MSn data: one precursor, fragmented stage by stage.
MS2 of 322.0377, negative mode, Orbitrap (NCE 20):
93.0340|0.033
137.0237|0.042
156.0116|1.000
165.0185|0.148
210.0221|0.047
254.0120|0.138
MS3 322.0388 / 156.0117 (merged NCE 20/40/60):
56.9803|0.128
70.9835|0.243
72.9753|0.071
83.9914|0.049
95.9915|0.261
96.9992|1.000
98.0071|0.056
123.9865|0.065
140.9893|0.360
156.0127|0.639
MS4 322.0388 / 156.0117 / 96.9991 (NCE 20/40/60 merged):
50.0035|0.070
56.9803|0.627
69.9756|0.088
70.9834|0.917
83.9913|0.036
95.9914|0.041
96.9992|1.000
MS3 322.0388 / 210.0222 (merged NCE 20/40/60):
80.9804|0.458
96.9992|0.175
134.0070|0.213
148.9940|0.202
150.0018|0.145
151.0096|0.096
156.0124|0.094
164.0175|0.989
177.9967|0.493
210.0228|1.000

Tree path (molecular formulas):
C14H12NO6S-, minus C8H6O4 gives C6H6NO2S-, minus C2H3O2 gives C4H3NS-
C14H12NO6S-, minus C5H4O3 gives C9H8NO3S-
Adduct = [M-H]-
Formula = C14H13NO6S
Smiles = O=C(OC)c1sccc1NC(=O)C1C2C=CC(O2)C1C(=O)O
